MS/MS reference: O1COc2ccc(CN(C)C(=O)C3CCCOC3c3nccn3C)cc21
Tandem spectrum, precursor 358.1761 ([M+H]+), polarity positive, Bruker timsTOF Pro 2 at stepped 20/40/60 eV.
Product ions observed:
- abundant, > 30 %: 135.0449 [C8H7O2+],193.0981 [C10H13N2O2+],358.1768 [C19H24N3O4+]
- less abundant, 5–30 %: 77.0394 [C6H5+]
- low abundance, ≤ 5 %: 79.0548 [C6H7+],105.0344 [C7H5O+],109.0402 [C5H5N2O+],111.0454 [C6H7O2+],147.0925 [C9H11N2+],165.0667 [C8H9N2O2+]
Collision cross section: 176.1
